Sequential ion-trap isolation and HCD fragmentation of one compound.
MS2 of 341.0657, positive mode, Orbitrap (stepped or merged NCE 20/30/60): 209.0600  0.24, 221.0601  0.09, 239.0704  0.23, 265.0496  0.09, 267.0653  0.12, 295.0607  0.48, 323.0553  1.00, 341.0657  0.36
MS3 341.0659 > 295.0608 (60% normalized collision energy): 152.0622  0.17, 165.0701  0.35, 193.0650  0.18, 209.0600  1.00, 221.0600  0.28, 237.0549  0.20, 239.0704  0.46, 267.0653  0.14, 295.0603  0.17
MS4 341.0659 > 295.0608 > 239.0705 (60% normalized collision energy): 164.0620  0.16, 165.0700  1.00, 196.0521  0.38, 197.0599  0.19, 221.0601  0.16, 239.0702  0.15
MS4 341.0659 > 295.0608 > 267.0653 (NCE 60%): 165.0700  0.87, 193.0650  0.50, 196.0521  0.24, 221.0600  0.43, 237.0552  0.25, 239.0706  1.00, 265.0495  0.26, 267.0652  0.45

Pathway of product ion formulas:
C18H13O7+ -(CH2O2)-> C17H11O5+ -(C2O2)-> C15H11O3+
C18H13O7+ -(CH2O2)-> C17H11O5+ -(CO)-> C16H11O4+
Adduct: [M+H]+
Formula: C18H12O7
Class: 1-benzopyrans
Smiles: COc1c2c(cc3oc4cccc(O)c4c(=O)c13)OC1OC=CC21O
Name: Austocystin I
